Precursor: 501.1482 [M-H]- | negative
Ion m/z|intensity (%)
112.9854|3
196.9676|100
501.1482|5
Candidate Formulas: C24H30F3O4PS (0.0 ppm), C22H24F5N4O2P (-0.5 ppm), C25H28Cl2N4O3 (+3.2 ppm); 235 CHNOPSFCl formulas within 5 ppm
Formula: C25H28Cl2N4O3
Fragments: 196.9676 C8H3Cl2N2-
Smiles: CCCC(NC(=O)C(C#N)=Cc1nc(Cl)ccc1Cl)c1ccc(OCCN2CCOCC2)cc1
Instrument: Orbitrap ID-X
Collision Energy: 15% (normalized)
